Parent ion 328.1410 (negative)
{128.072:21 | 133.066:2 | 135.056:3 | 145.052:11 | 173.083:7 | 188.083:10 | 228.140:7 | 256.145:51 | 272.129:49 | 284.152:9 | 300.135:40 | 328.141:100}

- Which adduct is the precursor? [M-H]-
- Formulas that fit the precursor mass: C16H19N5O3 (-1.6 ppm), C13H20FN5O4 (-5.0 ppm), C10H24ClN5O5 (+5.1 ppm); 40 CHNOPSFCl formulas within 10 ppm
- Which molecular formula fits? C16H19N5O3
- Predicted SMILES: CC(C(=O)N1CCC(C)(C(=O)O)C1)n1nnc(-c2ccccc2)n1
- MS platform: Bruker timsTOF Pro 2
- CE: 20 eV
- Collision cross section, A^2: 188.4
